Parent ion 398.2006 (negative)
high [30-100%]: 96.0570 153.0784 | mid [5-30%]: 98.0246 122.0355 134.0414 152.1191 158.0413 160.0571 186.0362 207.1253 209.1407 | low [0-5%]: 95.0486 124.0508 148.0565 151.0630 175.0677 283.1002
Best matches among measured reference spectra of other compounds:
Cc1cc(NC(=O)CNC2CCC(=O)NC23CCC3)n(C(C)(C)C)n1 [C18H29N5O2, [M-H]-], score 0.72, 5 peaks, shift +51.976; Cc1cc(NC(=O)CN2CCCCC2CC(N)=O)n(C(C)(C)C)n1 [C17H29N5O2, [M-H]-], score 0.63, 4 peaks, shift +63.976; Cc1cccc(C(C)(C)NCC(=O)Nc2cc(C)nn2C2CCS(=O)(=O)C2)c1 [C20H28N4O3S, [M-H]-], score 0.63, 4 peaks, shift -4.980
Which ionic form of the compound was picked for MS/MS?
[M-H]-
What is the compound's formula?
C21H26FN5O2
Assign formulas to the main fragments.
209.1407 C10H17N4O-; 186.0362 C11H5FNO-; 160.0571 C10H7FN-; 158.0413 C10H5FN-; 134.0414 C8H5FN-; 122.0355 C5H4N3O-; 98.0246 C4H4NO2-; 96.0570 C4H6N3-
What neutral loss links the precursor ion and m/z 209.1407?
C11H8FNO
Notes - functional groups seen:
amide; benzene ring; indole; pyrazole; aryl fluoride
Any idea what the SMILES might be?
CC(=O)NC(Cc1c[nH]c2cc(F)ccc12)C(=O)Nc1cc(C)nn1C(C)(C)C
Instrument:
Bruker timsTOF Pro 2
CE:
60 eV
CCS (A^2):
197.0
